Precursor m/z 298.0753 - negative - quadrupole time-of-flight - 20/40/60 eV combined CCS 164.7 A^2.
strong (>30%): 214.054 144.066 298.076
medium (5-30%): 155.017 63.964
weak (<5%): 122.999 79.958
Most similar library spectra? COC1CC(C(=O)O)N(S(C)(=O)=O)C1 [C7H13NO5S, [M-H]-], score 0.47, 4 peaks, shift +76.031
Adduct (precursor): [M-H]-
Neutral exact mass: 299.0827
Molecular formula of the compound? C13H17NO5S
Assign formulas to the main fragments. 214.054 C9H12NO3S-, 155.017 C7H7O2S-, 144.066 C6H10NO3-, 122.999 C2H5NO3S-, 63.964 O2S-
Elucidated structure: O=C(O)CC1CN(S(=O)(=O)Cc2ccccc2)CCO1
